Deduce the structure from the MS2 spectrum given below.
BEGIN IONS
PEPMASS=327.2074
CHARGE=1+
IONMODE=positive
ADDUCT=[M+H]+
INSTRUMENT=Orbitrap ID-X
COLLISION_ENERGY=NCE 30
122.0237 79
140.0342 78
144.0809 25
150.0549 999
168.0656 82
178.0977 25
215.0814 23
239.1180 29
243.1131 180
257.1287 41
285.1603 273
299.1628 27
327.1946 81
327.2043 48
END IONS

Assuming [M+H]+, what neutral mass results? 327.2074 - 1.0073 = 326.2001 Da.
How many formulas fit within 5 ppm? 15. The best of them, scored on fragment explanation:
C15H29F3N2S -0.7 ppm, 35%
C17H27FN2O3 -1.4 ppm, 66%
C11H28FN6O2P +1.8 ppm, 31%
C20H26N2O2 +2.1 ppm, 89%
best_formula=C20H26N2O2 ppm_error=+2.1 rdbe=9
Main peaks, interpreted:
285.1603 C17H21N2O2+, loss of propene (C3H6)
257.1287 C15H17N2O2+, loss of C5H10
243.1131 C14H15N2O2+, loss of C6H12
150.0549 C8H8NO2+, loss of C12H19N
122.0237 C6H4NO2+, loss of C14H23N
Putative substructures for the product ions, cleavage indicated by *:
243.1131 *c1cccc(*)c1NC(=O)c1cccnc1OCC
150.0549 *C(=O)c1cccnc1OCC
122.0237 *Oc1ncccc1C(*)=O
What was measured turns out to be CCOc1ncccc1C(=O)Nc1c(C(C)C)cccc1C(C)C, i.e. C20H26N2O2.
